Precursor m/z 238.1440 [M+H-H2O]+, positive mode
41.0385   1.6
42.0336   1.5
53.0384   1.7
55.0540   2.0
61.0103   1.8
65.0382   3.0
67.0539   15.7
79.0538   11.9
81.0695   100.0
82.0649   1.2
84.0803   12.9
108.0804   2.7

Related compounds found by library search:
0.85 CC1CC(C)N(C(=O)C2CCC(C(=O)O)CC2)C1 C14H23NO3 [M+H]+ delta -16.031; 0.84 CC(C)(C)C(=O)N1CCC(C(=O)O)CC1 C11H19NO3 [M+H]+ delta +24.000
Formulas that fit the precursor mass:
C13H21NO4 (+0.9 ppm), C11H23F2NOS (+1.7 ppm), C10H22FNO5 (-3.6 ppm), C8H22ClN5O2 (+4.3 ppm); 6 CHNOPSFCl formulas within 5 ppm
Composition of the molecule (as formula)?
C13H21NO4
Major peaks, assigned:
84.0803 C5H10N+, 81.0695 C6H9+, 79.0538 C6H7+, 67.0539 C5H7+
Q: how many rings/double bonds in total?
4
Connectivity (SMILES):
O=C(O)C1CCCC(C(=O)NCC2(CO)CC2)C1
Instrument:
Orbitrap ID-X
Which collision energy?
NCE 60
